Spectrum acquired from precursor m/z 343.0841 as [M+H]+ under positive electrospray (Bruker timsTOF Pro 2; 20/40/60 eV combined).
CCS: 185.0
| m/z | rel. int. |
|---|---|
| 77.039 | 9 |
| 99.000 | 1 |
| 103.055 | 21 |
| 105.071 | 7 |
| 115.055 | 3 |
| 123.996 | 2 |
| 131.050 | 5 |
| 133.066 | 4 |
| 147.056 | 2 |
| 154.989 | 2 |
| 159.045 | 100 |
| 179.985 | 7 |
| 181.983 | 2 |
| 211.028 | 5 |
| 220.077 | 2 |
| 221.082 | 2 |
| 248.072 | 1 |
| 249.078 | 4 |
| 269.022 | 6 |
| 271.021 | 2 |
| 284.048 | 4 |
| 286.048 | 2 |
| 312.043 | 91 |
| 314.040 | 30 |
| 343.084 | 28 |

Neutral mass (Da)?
342.0771
What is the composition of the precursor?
C18H16ClN2O3+
Formula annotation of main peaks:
312.043 C17H11ClNO3+; 159.045 C10H7O2+; 103.055 C8H7+
m/z 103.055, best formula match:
C8H7+
Neutral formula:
C18H15ClN2O3
Notes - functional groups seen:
amide, benzene ring, furan, aryl chloride
Tentative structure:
CNC(=O)c1cc(NC(=O)c2oc3ccccc3c2C)ccc1Cl
